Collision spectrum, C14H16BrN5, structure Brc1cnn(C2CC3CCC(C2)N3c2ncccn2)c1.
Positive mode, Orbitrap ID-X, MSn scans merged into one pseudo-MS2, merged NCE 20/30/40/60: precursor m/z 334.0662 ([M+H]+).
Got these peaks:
> 65.0384   9 = C5H5+
> 67.0540   42 = C5H7+
> 91.0540   8 = C7H7+
> 93.0697   15 = C7H9+
> 96.0554   37 = C4H6N3+
> 97.0395   8
> 108.0554   9 = C5H6N3+
> 120.0554   8 = C6H6N3+
> 146.0710   7 = C8H8N3+
> 160.0867   14 = C9H10N3+
> 188.1182   100 = C11H14N3+
> 334.0663   24 = C14H17BrN5+
